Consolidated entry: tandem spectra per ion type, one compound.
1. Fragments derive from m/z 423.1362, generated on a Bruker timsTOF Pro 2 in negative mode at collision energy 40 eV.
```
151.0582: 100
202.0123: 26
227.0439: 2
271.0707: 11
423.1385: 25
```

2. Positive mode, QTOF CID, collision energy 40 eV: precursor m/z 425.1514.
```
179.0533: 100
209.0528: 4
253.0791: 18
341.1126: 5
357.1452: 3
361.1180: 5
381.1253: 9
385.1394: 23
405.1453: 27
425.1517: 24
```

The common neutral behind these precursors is 424.1435 from 423.1362 as [M-H]-; 424.1441 from 425.1514 as [M+H]+.
{"formula": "C21H23F3N2O2S", "fragments": "from the [M-H]- precursor, 151.0582 C9H11S-", "smiles": "O=C(Nc1ccc(N2CCOCC2)cc1C(F)(F)F)c1cc2c(s1)CCCCC2"}
